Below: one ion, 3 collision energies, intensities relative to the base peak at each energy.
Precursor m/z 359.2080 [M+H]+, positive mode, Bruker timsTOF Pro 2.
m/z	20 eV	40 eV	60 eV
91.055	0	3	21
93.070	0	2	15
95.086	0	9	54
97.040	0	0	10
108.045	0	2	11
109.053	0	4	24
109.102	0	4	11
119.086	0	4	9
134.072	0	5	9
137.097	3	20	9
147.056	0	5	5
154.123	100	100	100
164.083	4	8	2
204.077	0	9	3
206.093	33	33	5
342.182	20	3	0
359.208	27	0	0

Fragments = 342.182 C19H24N3O3+; 206.093 C10H12N3O2+; 154.123 C9H16NO+; 137.097 C9H13O+; 109.102 C8H13+; 108.045 C6H6NO+; 97.040 C4H5N2O+; 95.086 C7H11+
Formula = C19H26N4O3
Smiles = Cc1nc(COc2ccc(NC(=O)CC3(CN)CCCCC3)cc2)no1
